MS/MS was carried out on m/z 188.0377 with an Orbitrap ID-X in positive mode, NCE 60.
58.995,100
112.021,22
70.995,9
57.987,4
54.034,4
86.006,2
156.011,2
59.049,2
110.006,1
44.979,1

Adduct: [M+H]+
Candidate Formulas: C7H9NO3S (+0.6 ppm), C5H3F2N5O (-0.8 ppm), C7H7ClFN3 (-4.4 ppm); 4 CHNOPSFCl formulas within 5 ppm
Formula: C7H9NO3S
Precursor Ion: C7H10NO3S+
Fragments: 112.021 C5H6NS+
Rdbe: 4
Groups: carboxylic acid; methoxy; thiazole
Smiles: COC(C)c1ncc(C(=O)O)s1
